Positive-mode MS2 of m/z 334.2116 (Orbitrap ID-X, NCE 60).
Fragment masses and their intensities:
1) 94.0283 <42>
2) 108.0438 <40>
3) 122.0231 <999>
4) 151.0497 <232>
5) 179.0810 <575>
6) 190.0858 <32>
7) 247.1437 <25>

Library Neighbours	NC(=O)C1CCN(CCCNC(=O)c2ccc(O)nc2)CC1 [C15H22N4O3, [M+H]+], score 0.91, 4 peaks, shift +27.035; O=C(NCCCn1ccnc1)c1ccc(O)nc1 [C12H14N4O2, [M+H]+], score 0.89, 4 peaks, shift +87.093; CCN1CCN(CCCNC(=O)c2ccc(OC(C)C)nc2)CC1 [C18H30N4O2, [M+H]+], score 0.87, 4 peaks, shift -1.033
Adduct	[M+H]+
Neutral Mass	333.2052
Candidate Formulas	C13H28ClN7O (-0.2 ppm), C13H27F4N3O2 (+1.2 ppm), C11H24FN9O2 (+1.9 ppm), C16H29F2N3S (-2.1 ppm), C18H27N3O3 (-2.8 ppm); 9 CHNOPSFCl formulas within 5 ppm
Formula	C18H27N3O3
Fragments	190.0858 C11H12NO2+, 179.0810 C9H11N2O2+, 151.0497 C7H7N2O2+, 122.0231 C6H4NO2+, 108.0438 C6H6NO+, 94.0283 C5H4NO+
Smiles	O=C(NCCCN1CCOCC1)c1ccnc(OC2CCCC2)c1
